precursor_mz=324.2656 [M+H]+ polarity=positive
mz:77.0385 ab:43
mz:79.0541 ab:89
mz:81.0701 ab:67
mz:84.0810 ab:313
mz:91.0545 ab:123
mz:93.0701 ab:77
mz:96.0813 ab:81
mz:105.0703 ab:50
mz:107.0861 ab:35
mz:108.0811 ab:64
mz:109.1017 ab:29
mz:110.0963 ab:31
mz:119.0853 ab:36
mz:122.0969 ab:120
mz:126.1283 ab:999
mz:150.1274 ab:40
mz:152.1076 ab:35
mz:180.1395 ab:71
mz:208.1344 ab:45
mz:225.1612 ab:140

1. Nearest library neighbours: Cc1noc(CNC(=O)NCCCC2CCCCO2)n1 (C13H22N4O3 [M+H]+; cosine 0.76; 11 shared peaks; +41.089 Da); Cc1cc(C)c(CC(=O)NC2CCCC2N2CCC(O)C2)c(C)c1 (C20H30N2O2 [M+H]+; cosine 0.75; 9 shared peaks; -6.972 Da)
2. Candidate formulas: C15H34FN3O3 (-0.3 ppm), C18H33N3O2 (+3.2 ppm), C13H34ClN7 (+5.9 ppm), C11H30FN9O (+8.0 ppm); 7 CHNOPSFCl formulas within 10 ppm
3. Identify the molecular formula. C18H33N3O2
4. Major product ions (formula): 225.1612 C12H21N2O2+; 126.1283 C8H16N+; 122.0969 C8H12N+; 96.0813 C6H10N+; 93.0701 C7H9+; 91.0545 C7H7+; 84.0810 C5H10N+; 79.0541 C6H7+
5. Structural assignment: CC1CCN(CCN2CCC(C3OCCC3C(N)=O)CC2)CC1
6. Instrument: Bruker timsTOF Pro 2
7. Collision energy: 60 eV
8. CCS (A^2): 177.6
